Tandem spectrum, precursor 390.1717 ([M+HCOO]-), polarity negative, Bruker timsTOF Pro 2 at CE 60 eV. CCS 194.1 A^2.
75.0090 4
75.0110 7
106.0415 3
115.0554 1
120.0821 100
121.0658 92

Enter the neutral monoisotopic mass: 345.1740. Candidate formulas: C20H24FNO3 (-1.5 ppm), C13H21F2N7O2 (+2.9 ppm), C13H30ClFN3O2P (-3.8 ppm), C13H29FNO6P (+5.3 ppm), C16H28FN3S2 (+7.6 ppm); 45 CHNOPSFCl formulas within 10 ppm. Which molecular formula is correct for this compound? C20H24FNO3. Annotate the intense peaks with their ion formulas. 121.0658 C8H9O-, 120.0821 C8H10N-, 106.0415 C7H6O-. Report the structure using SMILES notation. c1cc(F)ccc1CC(CO)CNC(=O)COc1cc(C)cc(C)c1.
